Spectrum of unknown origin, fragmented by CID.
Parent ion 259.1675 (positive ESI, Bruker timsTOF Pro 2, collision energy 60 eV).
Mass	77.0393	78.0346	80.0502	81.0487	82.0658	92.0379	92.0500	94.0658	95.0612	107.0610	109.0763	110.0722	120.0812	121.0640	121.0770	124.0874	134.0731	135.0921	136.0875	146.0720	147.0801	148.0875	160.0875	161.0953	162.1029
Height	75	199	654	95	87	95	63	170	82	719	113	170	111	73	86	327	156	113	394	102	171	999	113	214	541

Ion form [M+H]+; neutral M computed as 259.1675 - 1.0073 = 258.1602.
Within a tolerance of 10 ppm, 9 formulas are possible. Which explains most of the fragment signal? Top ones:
C10H19FN6O -0.8 ppm, 69%
C12H23ClN4 -3.5 ppm, 30%
C13H18N6 +3.6 ppm, 98%
C17H22O2 -6.8 ppm, 51%
C10H22N6S -9.5 ppm, 61%
C13H18N6 was retained as the molecular formula: +3.6 ppm, RDBE 8, best fragment agreement.
MS2 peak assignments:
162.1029 C9H12N3+, loss of C4H7N3
161.0953 C9H11N3+, loss of C4H8N3
148.0875 C8H10N3+, loss of C5H9N3
147.0801 C8H9N3+, loss of C5H10N3
136.0875 C7H10N3+, loss of C6H9N3
124.0874 C6H10N3+, loss of C7H9N3
110.0722 C5H8N3+, loss of C8H11N3
107.0610 C6H7N2+, loss of C7H12N4
78.0346 C5H4N+, loss of C8H15N5
Proposed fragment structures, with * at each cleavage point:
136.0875 *C1CCc2nnc(C)n2C1
124.0874 *Nc1ncc(C)c(C)n1
107.0610 *c1ncc(C)c(C)n1
Final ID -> Cc1cnc(NC2CCc3nnc(C)n3C2)nc1C | C13H18N6
